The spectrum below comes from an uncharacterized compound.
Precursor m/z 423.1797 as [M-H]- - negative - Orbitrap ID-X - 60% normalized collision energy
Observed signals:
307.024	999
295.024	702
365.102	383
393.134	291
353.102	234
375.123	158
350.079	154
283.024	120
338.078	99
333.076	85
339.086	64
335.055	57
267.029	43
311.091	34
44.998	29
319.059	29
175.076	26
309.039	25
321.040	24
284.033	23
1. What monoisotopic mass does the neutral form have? 424.1886
2. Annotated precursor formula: C25H27O6-
3. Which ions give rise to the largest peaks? 393.134 C23H21O6-; 375.123 C23H19O5-; 353.102 C20H17O6-; 339.086 C19H15O6-; 338.078 C19H14O6-; 333.076 C20H13O5-; 283.024 C15H7O6-; 267.029 C15H7O5-
4. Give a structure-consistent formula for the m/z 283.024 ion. C15H7O6-
5. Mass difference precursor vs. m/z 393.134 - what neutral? C2H6
6. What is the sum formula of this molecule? C25H28O6
7. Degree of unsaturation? 12
8. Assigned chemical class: Organoheterocyclic compounds / Benzopyrans
9. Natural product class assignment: Shikimates and Phenylpropanoids / Xanthones
10. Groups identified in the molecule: phenol, methoxy, benzene ring, prenyl
11. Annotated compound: Cowaxanthone B
12. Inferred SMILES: COc1cc2oc3cc(O)c(CC=C(C)C)c(O)c3c(=O)c2c(CC=C(C)C)c1OC
13. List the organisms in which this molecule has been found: Garcinia cowa
